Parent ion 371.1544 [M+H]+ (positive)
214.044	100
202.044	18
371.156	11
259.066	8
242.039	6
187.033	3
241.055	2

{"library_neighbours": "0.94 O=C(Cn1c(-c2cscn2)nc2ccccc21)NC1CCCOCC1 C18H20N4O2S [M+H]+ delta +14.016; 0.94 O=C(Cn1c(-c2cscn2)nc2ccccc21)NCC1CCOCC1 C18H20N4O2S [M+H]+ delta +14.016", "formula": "C19H22N4O2S", "smiles": "CC(NC(=O)Cn1c(-c2cscn2)nc2ccccc21)C1CCOCC1", "instrument": "Bruker timsTOF Pro 2", "collision_energy": "40 eV", "ccs": "187.8"}
